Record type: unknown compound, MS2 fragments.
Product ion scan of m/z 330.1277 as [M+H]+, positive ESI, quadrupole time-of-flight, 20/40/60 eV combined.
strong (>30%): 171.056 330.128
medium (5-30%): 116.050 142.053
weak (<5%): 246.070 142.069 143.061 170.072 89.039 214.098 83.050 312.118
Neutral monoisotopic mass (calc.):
329.1198
Elemental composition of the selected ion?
C17H20N3O2S+
Product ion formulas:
246.070 C12H12N3OS+, 171.056 C10H7N2O+, 170.072 C10H8N3+, 143.061 C9H7N2+, 142.069 C7H12NS+, 142.053 C9H6N2+, 116.050 C8H6N+
Write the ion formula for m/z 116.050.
C8H6N+
Which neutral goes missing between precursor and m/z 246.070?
C5H8O
Molecular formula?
C17H19N3O2S
How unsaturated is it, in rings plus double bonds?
10
Functional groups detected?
amide, thioether, benzene ring, pyrazole
Compound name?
3-{octahydropyrano[3,4-b][1,4]thiazine-1-carbonyl}-1-phenyl-1H-pyrazole
Best-matching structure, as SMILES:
O=C(c1ccn(-c2ccccc2)n1)N1CCSC2COCCC21
